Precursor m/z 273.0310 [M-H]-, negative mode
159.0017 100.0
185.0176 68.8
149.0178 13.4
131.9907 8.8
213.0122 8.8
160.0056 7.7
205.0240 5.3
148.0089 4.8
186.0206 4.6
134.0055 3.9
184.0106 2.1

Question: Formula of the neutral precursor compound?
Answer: C11H9F3N2OS
Question: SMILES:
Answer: O=C(CCC(F)(F)F)Nc1ccc2sncc2c1
Question: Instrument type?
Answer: Bruker timsTOF Pro 2
Question: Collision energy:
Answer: 40 eV
Question: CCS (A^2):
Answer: 177.6
